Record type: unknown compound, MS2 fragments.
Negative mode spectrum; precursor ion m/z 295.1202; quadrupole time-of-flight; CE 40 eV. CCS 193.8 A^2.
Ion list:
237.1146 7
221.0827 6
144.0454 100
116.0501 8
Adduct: [M-H]-
Neutral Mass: 296.1273
Precursor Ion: C16H15N4O2-
Fragments: 237.1146 C14H13N4-, 144.0454 C9H6NO-, 116.0501 C8H6N-
Formula: C16H16N4O2
Rdbe: 11
Groups: amide; benzene ring; pyridine; pyrazole
Smiles: C(=O)(COc1cnc2ccccc2c1)Nc1cc(C)nn1C
